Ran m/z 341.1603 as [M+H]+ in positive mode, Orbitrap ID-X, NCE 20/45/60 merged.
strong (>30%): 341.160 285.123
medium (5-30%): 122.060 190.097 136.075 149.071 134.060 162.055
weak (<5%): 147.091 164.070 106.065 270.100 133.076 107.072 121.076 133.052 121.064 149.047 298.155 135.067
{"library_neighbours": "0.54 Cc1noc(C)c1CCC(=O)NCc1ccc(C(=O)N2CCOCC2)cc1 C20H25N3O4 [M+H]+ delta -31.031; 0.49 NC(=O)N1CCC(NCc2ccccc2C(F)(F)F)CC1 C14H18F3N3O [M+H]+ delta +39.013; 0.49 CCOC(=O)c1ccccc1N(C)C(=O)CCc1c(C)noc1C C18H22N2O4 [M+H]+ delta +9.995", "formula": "C18H20N4O3", "groups": "amide; methoxy; benzene ring", "smiles": "COc1ccc(NC(=O)Cn2c(C)cc(-c3nnc(C)o3)c2C)cc1"}
